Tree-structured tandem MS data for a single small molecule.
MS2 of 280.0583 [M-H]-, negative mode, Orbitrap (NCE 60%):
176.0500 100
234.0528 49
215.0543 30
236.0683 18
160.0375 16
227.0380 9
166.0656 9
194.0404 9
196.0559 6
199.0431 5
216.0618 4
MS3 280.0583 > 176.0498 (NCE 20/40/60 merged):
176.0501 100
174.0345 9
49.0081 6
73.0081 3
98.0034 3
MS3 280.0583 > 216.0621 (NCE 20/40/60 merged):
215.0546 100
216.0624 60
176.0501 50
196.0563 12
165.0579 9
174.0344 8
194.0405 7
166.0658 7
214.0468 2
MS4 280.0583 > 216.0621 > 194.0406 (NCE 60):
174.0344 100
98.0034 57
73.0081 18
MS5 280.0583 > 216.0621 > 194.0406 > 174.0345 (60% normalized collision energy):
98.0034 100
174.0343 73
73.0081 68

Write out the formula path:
C14H9F3NO2- -(CH3F3O2)-> C13H6N-
C14H9F3NO2- -(CHFO2)-> C13H8F2N- -(FH3)-> C13H5FN- -(FH)-> C13H4N-
Write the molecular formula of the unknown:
C14H10F3NO2
Exam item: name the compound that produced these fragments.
flufenamic acid
Output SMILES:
O=C(O)c1ccccc1Nc1cccc(C(F)(F)F)c1
